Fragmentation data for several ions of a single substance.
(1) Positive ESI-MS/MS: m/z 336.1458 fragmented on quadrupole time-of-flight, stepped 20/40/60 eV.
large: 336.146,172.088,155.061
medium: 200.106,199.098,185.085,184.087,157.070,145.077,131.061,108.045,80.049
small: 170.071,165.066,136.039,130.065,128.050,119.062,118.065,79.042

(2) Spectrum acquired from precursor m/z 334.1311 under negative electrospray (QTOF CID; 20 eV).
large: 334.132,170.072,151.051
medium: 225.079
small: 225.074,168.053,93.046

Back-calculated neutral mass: 335.1385 from 336.1458 as [M+H]+; 335.1384 from 334.1311 as [M-H]-.
{"formula": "C18H17N5O2", "fragments": "from the [M-H]- precursor, 225.079 C12H9N4O-; 170.072 C10H8N3-; 151.051 C7H7N2O2-", "smiles": "O=C(c1cnc(C2CC2)o1)N1CCc2nc[nH]c2C1c1cccnc1"}
